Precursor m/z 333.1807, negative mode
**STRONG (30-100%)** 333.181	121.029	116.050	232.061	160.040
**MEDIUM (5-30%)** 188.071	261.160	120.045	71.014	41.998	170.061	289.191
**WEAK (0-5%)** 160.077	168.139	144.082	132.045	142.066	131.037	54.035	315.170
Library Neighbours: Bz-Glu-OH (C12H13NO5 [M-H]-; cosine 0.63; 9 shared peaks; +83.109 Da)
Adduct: [M-H]-
Candidate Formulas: C13H26F4N2O3 (+0.1 ppm), C12H27N6O3P (-0.7 ppm), C13H27ClN6O2 (-1.3 ppm), C9H25F3N8S (+1.4 ppm), C18H26N2O4 (-3.8 ppm); 13 CHNOPSFCl formulas within 5 ppm
Formula: C18H26N2O4
Fragments: 232.061 C12H10NO4-; 160.040 C9H6NO2-; 116.050 C8H6N-
Groups: carboxylic acid, amide, benzene ring
Smiles: CCCN(CCC)C(=O)C(CCC(=O)O)NC(=O)c1ccccc1
Name: proglumide
Instrument: Orbitrap ID-X
Collision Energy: merged NCE 20/30/60
